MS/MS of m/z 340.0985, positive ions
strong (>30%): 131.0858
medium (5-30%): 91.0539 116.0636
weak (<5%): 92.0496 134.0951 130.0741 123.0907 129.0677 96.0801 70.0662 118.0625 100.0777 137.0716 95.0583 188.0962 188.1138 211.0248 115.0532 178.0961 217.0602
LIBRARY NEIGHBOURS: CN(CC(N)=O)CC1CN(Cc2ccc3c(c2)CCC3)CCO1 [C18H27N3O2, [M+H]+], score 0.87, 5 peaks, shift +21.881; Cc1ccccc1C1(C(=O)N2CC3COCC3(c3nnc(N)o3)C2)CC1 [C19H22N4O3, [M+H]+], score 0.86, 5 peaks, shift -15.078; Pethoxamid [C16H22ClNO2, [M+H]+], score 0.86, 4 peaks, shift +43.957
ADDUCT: [M+Na]+
FORMULA: C17H19NO3S
FRAGMENTS: 131.0858 C10H11+, 116.0636 C9H8+, 91.0539 C7H7+
SMILES: c12cc(C)ccc1C(NS(=O)(=O)c1ccc(OC)cc1)CC2
INSTRUMENT: Bruker timsTOF Pro 2
COLLISION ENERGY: 40 eV
CCS: 177.2
